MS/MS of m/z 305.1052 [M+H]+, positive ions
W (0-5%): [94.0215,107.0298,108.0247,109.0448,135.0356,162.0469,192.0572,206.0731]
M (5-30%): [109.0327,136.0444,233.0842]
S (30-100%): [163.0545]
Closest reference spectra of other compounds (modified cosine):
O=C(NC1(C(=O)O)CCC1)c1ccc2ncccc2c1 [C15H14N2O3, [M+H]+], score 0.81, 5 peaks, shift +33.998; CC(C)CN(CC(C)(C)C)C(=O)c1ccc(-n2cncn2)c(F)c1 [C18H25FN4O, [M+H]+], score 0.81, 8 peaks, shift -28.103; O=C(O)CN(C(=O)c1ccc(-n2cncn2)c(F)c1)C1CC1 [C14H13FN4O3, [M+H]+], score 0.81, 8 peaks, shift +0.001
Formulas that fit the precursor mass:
C8H19Cl2FN6O (-0.7 ppm), C14H13FN4O3 (+2.5 ppm), C14H21FO2S2 (+4.0 ppm), C17H12N4O2 (+6.2 ppm), C9H19F3N4S2 (-7.9 ppm); 54 CHNOPSFCl formulas within 10 ppm
Which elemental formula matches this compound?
C14H13FN4O3
Structure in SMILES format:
O=C(NC1CC(C(=O)O)C1)c1ccc(-n2cncn2)c(F)c1
What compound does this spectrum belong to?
(1s,3s)-3-[3-fluoro-4-(1H-1,2,4-triazol-1-yl)benzamido]cyclobutane-1-carboxylic acid
Instrument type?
Bruker timsTOF Pro 2
Energy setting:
60 eV
Collision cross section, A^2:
180.4
